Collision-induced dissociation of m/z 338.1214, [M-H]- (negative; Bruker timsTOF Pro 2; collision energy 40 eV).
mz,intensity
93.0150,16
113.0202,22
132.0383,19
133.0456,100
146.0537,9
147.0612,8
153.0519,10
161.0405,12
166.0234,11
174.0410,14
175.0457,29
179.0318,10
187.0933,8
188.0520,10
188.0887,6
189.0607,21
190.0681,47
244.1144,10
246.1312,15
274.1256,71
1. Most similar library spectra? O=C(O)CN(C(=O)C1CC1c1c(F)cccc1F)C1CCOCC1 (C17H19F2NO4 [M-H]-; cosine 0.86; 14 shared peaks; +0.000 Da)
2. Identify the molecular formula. C17H19F2NO4
3. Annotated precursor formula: C17H18F2NO4-
4. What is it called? 2-{1-[2-(2,4-difluorophenyl)cyclopropyl]-N-(oxan-4-yl)formamido}acetic acid
5. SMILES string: O=C(O)CN(C(=O)C1CC1c1ccc(F)cc1F)C1CCOCC1
